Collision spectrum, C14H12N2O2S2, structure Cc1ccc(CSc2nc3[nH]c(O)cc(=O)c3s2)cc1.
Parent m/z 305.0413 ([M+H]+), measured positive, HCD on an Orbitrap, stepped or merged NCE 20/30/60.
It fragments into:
TALL: [105.070]
MEDIUM: [79.054 / 200.979 / 305.041]
SHORT: [103.054]
